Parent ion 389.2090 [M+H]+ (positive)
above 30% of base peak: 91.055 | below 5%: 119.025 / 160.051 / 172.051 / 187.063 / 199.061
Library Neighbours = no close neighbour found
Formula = C22H24N6O
Precursor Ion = C22H25N6O+
Diagnostic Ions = 91.055 = benzyl/tropylium
Smiles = O=C(Nc1ccc(-n2cccn2)nc1)N1CC2CN(Cc3ccccc3)CC2C1
Instrument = Bruker timsTOF Pro 2
Collision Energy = 60 eV
Ccs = 196.7
